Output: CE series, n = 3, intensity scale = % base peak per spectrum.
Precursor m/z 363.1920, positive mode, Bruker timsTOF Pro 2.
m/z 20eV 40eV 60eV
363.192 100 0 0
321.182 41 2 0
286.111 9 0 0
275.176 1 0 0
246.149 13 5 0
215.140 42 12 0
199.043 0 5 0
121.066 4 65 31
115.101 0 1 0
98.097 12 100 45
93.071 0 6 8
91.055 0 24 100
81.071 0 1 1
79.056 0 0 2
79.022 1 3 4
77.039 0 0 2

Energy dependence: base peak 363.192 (C19H27N2O5+) at low CE -> 91.055 (C7H7+) at high CE.
Q: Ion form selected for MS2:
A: [M+H]+
Q: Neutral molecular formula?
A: C19H26N2O5
Q: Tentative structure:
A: COc1ccccc1CC(=O)N1CCCC(N(CC(=O)O)C(C)=O)CC1
Q: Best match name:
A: 2-(N-{1-[2-(2-methoxyphenyl)acetyl]azepan-4-yl}acetamido)acetic acid
